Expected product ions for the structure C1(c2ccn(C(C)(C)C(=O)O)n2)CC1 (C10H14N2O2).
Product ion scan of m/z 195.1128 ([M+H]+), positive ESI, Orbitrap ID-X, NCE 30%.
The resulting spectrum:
59.049: 0.04
81.044: 0.21
109.076: 0.73
123.091: 0.03
149.107: 1.00
195.113: 0.20
